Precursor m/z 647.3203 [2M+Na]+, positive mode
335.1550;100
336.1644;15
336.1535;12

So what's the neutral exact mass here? 312.1649
Which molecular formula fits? C16H22F2N2O2
PRECURSOR_FORMULA: C32H44F4N4NaO4+
Which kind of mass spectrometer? Bruker timsTOF Pro 2
Collision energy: 20 eV
CCS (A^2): 251.5
